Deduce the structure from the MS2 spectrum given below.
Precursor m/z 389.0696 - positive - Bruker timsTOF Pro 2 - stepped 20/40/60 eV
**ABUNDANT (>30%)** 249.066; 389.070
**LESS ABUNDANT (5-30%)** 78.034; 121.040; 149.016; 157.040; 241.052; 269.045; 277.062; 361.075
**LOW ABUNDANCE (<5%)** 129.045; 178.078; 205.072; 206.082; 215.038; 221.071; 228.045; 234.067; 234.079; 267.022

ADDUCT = [M+H]+
FORMULA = C22H13ClN2O3
SMILES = c1cc(Cl)ccc1C1c2c(oc3ccccc3c2=O)C(=O)N1c1ccccn1
